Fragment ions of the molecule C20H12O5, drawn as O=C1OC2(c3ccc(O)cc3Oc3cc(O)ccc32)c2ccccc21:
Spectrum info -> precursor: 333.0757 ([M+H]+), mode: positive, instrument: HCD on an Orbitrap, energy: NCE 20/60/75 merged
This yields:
         idx     Peak m/z    Abundance   Annotation
---------------------------------------------------
           1     333.0758          100    C20H13O5+
           2     287.0706           27    C19H11O3+
           3     231.0806           19
           4     202.0779           17
           5     289.0862           15    C19H13O3+
           6     271.0757           12    C19H11O2+
           7     215.0858           11
           8     259.0754           11    C18H11O2+
           9     203.0856           10
          10     258.0678            6    C18H10O2+
          11     243.0806            4     C18H11O+
          12     189.0701            4
          13     229.0498            4     C13H9O4+
          14     261.0910            3    C18H13O2+
          15     242.0729            3     C18H10O+
          16     233.0965            3
